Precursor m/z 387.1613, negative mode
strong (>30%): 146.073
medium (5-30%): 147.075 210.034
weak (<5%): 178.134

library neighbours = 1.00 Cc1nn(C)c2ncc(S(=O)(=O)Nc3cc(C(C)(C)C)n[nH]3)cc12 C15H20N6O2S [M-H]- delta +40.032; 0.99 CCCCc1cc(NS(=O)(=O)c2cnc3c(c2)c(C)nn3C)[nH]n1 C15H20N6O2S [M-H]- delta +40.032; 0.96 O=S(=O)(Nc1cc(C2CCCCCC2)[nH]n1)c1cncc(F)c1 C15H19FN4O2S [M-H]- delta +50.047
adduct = [M-H]-
neutral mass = 388.1681
formula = C18H24N6O2S
rdbe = 10
smiles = Cc1nn(C)c2ncc(S(=O)(=O)Nc3cc(CC4CCCCC4)n[nH]3)cc12
instrument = Bruker timsTOF Pro 2
collision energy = 60 eV
ccs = 196.8
